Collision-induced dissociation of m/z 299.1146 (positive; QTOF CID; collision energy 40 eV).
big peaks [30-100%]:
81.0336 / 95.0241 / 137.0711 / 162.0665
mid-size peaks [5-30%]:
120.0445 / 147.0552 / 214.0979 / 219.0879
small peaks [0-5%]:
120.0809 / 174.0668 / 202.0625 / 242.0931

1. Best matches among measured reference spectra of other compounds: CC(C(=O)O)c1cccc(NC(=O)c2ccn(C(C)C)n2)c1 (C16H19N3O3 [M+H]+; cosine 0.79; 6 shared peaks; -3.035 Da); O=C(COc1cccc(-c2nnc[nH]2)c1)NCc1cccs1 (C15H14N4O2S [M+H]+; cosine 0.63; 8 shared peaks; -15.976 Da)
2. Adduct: [M+H]+
3. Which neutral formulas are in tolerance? C15H14N4O3 (+2.5 ppm), C7H19ClN8OS (-6.0 ppm), C11H20ClFN2O4 (-7.5 ppm), C8H19FN6OS2 (+9.2 ppm); 38 CHNOPSFCl formulas within 10 ppm
4. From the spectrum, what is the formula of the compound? C15H14N4O3
5. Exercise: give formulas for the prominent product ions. 219.0879 C10H11N4O2+; 202.0625 C10H8N3O2+; 174.0668 C9H8N3O+; 162.0665 C8H8N3O+; 120.0809 C8H10N+; 120.0445 C7H6NO+; 81.0336 C5H5O+
6. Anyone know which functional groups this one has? amide; benzene ring; furan
7. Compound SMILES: O=C(COc1ccccc1-c1nnc[nH]1)NCc1ccco1
8. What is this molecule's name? N-[(furan-2-yl)methyl]-2-[2-(4H-1,2,4-triazol-3-yl)phenoxy]acetamide
